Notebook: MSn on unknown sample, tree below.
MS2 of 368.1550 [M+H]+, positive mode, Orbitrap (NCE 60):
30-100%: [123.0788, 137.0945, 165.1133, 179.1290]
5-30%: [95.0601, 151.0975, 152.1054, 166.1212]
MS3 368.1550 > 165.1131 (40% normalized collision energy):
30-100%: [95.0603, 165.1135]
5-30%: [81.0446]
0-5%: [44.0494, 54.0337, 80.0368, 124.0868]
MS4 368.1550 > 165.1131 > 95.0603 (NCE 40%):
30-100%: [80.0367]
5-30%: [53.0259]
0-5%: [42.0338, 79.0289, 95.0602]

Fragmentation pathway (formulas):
C16H23FN5O2S+ -(C8H10FNO2S)-> C8H13N4+ -(C3H6N2)-> C5H7N2+
- Best-fit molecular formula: C16H22FN5O2S
- Give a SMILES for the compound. Cc1nc(NCCNS(=O)(=O)c2cc(F)ccc2C)cc(N(C)C)n1
